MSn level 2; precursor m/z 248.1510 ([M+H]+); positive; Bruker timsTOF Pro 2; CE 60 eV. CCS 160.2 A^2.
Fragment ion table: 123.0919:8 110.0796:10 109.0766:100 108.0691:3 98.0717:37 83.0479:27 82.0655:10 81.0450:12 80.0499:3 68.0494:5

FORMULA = C12H17N5O
SMILES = Cc1c(CCC(=O)Nc2ccnn2C)cnn1C
